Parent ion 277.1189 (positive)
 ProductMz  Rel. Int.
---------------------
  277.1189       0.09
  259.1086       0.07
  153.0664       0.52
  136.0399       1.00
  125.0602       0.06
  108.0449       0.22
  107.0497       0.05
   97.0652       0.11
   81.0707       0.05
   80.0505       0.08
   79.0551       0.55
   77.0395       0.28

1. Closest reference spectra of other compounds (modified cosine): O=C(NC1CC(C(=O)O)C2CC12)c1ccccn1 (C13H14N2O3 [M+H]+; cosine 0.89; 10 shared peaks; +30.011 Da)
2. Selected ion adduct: [M+H]+
3. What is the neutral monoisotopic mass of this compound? 276.1110
4. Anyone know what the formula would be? C14H16N2O4
5. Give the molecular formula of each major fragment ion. 153.0664 C7H9N2O2+; 136.0399 C7H6NO2+; 79.0551 C6H7+
6. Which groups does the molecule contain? carboxylic acid, amide
7. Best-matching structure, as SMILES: O=C(NC1CC(C(=O)O)C2CC12)c1ncoc1C1CC1
8. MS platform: Bruker timsTOF Pro 2
9. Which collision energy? 20/40/60 eV combined
10. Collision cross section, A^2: 158.9
